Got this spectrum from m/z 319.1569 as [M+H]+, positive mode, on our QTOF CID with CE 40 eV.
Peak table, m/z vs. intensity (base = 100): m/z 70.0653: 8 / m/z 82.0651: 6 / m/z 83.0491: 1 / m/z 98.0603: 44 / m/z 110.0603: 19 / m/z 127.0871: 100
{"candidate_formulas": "C16H19FN4O2 (+1.3 ppm), C15H26O5S (-1.5 ppm), C16H28ClO2P (-6.0 ppm), C11H25F2N2O4P (-7.5 ppm); 38 CHNOPSFCl formulas within 10 ppm", "formula": "C16H19FN4O2", "diagnostic_ions": "70.0653 = pyrrolinium (proline/pyrrolidine immonium)", "smiles": "CN(Cc1cc(C#N)ccc1F)C(=O)CN1CCC(C(N)=O)C1"}
